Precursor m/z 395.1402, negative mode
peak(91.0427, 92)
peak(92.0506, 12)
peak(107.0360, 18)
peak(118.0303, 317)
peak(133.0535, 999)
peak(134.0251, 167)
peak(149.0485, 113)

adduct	[M-H]-
formula	C17H24N4O5S
fragments	118.0303 C7H4NO-, 91.0427 C6H5N-
smiles	CC(=O)Nc1ccc(S(=O)(=O)N2CCN(C(=O)N3CCOCC3)CC2)cc1
instrument	Bruker timsTOF Pro 2
collision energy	60 eV
ccs	192.7
